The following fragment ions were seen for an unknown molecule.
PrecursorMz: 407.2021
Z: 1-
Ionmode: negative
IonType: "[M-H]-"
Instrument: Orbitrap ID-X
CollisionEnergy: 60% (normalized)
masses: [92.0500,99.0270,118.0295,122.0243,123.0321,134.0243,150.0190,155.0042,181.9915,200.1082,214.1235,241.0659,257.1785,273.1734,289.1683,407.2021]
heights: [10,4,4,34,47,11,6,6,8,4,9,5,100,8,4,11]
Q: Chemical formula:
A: C21H32N2O4S
Q: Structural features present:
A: amide; sulfonamide; benzene ring; morpholine
Q: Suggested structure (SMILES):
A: CCCCC1CCC(C(=O)Nc2ccc(S(=O)(=O)N3CCOCC3)cc2)CC1
Q: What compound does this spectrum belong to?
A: 4-butyl-N-[4-(morpholin-4-ylsulfonyl)phenyl]cyclohexanecarboxamide
